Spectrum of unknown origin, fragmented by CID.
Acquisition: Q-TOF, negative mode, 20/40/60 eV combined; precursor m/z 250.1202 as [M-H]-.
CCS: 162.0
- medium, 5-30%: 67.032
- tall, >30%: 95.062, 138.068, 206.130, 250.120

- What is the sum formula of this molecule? C12H17N3O3
- Translate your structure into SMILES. CCn1cc(C(=O)N2CCC(C)(C(=O)O)C2)cn1
